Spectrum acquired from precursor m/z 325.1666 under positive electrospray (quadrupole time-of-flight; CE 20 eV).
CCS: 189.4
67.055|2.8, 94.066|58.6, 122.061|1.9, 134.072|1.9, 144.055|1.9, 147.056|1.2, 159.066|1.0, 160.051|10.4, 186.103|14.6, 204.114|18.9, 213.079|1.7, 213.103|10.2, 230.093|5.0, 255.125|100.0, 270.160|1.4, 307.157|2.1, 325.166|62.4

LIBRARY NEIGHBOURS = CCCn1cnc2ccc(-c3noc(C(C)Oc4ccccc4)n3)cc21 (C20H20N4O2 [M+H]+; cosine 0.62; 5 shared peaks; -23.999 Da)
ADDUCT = [M+H]+
FORMULA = C18H20N4O2
PRECURSOR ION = C18H21N4O2+
NAME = N-{3-[5-(1-cyanocyclopentyl)-1,2,4-oxadiazol-3-yl]phenyl}-2-methylpropanamide
SMILES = CC(C)C(=O)Nc1cccc(-c2noc(C3(C#N)CCCC3)n2)c1
